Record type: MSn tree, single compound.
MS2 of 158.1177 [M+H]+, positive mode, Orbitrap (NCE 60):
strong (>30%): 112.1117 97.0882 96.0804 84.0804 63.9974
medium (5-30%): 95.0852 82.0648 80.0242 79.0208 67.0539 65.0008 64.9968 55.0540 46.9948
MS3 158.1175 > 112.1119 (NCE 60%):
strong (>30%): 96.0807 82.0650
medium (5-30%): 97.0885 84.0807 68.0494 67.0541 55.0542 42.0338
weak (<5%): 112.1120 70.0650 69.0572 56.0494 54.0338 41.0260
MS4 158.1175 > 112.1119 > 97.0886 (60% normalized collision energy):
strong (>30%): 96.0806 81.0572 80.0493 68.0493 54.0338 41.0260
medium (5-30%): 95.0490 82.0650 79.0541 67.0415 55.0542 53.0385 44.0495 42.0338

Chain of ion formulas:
C8H16NO2+ -(CH2O2)-> C7H14N+ -(CH3)-> C6H11N+
{"formula": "C8H15NO2", "smiles": "CC1(C)CCCNC1C(=O)O"}
